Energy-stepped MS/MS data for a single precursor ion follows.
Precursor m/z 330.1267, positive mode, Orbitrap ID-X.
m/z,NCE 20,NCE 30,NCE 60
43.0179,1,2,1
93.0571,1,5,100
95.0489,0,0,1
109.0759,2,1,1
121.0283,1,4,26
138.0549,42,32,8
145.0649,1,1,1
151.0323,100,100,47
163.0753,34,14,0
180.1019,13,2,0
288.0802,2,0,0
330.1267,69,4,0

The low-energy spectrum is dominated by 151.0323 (C7H7N2S+), the high-energy spectrum by 93.0571 (C6H7N+).
Precursor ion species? [M+H]+. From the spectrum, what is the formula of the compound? C17H19N3O2S. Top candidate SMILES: CC(C)Oc1ccccc1C(=O)NC(=S)NCc1cccnc1.
